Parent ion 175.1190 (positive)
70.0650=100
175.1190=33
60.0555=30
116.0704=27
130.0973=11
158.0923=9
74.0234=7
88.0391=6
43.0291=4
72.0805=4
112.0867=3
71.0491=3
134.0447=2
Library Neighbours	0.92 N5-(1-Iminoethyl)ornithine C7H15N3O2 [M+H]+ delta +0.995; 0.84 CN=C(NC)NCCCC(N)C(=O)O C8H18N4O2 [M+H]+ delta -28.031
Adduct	[M+H]+
Formula	C6H14N4O2
Fragments	116.0704 C5H10NO2+, 70.0650 C4H8N+, 60.0555 CH6N3+
Np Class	Amino acids and Peptides > Small peptides > Aminoacids
Smiles	C(CN=C(N)N)CC(N)C(=O)O
Name	Arginine
Instrument	Orbitrap ID-X
Collision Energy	stepped or merged NCE 20/30/60
